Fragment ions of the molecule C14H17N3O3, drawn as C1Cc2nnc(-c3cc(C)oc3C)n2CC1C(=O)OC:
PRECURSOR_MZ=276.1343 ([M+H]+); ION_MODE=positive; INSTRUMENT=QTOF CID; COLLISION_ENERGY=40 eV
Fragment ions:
**+++ [>30%]** 122.062, 174.103 [C10H12N3+], 188.118 [C11H14N3+], 202.098 [C11H12N3O+], 216.114 [C12H14N3O+], 233.116, 234.124 [C12H16N3O2+], 276.135 [C14H18N3O3+]
